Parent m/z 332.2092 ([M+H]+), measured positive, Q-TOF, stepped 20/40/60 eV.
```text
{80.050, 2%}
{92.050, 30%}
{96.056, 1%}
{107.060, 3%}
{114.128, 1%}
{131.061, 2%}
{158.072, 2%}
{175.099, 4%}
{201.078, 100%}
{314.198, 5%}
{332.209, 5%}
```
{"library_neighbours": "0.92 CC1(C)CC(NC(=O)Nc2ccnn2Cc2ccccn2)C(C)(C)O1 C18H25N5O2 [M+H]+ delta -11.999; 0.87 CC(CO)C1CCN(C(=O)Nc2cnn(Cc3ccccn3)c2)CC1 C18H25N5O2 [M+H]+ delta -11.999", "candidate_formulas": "C12H28F3N5S (+0.5 ppm), C17H25N5O2 (+3.3 ppm), C11H27F2N5O4 (-3.6 ppm), C17H33NOS2 (+4.7 ppm), C14H29N5O2S (-6.9 ppm); 16 CHNOPSFCl formulas within 10 ppm", "formula": "C17H25N5O2", "precursor_ion": "C17H26N5O2+", "fragments": "314.198 C17H24N5O+; 201.078 C10H9N4O+; 175.099 C9H11N4+; 92.050 C6H6N+", "neutral_losses": "H2O (water) to 314.198", "name": "3-(2-hydroxy-2,3-dimethylpentyl)-1-{1-[(pyridin-2-yl)methyl]-1H-pyrazol-5-yl}urea", "smiles": "CCC(C)C(C)(O)CNC(=O)Nc1ccnn1Cc1ccccn1"}
